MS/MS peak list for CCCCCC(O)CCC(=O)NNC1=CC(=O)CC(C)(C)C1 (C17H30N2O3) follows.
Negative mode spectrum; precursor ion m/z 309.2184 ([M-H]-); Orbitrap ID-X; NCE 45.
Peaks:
41.998 11 CNO-
71.013 11
72.045 5 C3H6NO-
81.021 12 C4H3NO-
99.081 4 C6H11O-
112.076 4 C6H10NO-
121.052 5 C7H7NO-
122.060 73 C7H8NO-
137.083 54 C8H11NO-
138.091 34 C8H12NO-
152.070 10 C8H10NO2-
153.102 100 C8H13N2O-
